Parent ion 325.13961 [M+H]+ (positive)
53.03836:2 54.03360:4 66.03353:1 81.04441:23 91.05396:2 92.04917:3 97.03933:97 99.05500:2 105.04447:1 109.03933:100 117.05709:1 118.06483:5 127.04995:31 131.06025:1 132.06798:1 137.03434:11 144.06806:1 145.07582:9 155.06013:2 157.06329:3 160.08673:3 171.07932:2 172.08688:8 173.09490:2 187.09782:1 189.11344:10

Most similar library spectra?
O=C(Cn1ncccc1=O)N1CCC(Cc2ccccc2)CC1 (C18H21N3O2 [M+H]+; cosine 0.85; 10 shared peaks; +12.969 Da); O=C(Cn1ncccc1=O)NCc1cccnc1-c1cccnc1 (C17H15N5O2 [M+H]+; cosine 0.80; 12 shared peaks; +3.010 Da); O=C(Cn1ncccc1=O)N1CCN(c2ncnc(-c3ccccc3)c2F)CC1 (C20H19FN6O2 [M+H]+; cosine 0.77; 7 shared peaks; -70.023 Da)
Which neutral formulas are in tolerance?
C15H26ClFO2S (-0.8 ppm), C9H21FN8S2 (+2.7 ppm), C16H18F6 (+3.3 ppm), C16H16N6O2 (-3.5 ppm); 26 CHNOPSFCl formulas within 5 ppm
Write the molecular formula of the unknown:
C16H16N6O2
Any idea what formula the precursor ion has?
C16H17N6O2+
Key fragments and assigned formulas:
109.03933 C5H5N2O+; 97.03933 C4H5N2O+; 81.04441 C4H5N2+
Connectivity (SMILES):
Cn1nccc1-c1cncc(CNC(=O)Cn2ncccc2=O)c1
Which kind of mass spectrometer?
Orbitrap ID-X
Collision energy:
NCE 60
